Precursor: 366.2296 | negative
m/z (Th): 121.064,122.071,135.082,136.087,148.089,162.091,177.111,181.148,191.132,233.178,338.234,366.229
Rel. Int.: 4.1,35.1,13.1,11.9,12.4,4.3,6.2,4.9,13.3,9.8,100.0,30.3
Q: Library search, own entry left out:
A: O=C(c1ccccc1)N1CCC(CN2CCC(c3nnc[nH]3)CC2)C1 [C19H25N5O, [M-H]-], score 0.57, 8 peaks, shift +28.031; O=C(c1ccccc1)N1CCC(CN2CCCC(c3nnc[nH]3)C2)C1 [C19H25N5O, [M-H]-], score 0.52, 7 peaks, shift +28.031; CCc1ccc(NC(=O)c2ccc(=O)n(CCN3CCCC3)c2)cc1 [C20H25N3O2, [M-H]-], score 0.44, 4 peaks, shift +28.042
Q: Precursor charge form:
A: [M-H]-
Q: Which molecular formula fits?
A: C21H29N5O
Q: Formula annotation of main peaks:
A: 338.234 C20H28N5-; 191.132 C10H15N4-; 122.071 C6H8N3-
Q: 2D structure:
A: CCc1nc(C2CCN(C3CCCN(c4ccc(C)cc4)C3=O)CC2)n[nH]1
Q: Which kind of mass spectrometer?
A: Bruker timsTOF Pro 2
Q: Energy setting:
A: 40 eV
Q: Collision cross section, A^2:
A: 209.7
